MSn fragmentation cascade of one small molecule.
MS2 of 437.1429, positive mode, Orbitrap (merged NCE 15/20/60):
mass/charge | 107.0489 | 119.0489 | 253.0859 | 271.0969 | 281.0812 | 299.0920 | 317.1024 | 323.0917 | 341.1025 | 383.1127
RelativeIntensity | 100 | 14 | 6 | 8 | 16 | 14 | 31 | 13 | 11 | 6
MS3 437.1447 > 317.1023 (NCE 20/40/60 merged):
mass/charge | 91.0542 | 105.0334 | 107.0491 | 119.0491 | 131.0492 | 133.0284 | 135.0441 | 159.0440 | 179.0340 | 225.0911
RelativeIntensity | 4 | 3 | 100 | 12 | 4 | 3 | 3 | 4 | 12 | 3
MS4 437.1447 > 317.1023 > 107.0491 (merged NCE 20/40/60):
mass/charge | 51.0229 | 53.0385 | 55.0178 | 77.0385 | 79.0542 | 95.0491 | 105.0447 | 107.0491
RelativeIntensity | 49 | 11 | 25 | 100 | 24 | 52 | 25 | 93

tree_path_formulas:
C21H25O10+ -(C4H8O4)-> C17H17O6+ -(C10H10O5)-> C7H7O+
1. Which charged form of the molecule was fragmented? [M+H]+
2. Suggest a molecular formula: C21H24O10
3. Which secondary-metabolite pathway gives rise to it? Shikimates and Phenylpropanoids; Flavonoids; Chalcones
4. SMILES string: C1(O)C(CO)OC(c2c(O)ccc(C(=O)C(O)Cc3ccc(O)cc3)c2O)C(O)C1O
5. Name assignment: Coatlin A
6. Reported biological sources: Pterocarpus marsupium, Crotalaria trichotoma
